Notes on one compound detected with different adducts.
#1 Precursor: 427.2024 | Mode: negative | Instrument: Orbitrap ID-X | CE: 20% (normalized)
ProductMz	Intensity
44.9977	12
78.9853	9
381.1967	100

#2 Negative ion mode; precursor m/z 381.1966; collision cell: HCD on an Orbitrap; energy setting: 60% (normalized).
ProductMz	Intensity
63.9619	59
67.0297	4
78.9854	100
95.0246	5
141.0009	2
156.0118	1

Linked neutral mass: 382.2042 from 427.2024 as [M+HCOO]-; 382.2039 from 381.1966 as [M-H]-
What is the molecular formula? C18H30N4O3S. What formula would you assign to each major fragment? from the [M-H]- precursor, 78.9854 CH3O2S-; 67.0297 C3H3N2-; 63.9619 O2S-. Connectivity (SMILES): Cn1cc(NC(=O)N2CCCC(CS(C)(=O)=O)C2)c(C2CCCCC2)n1.
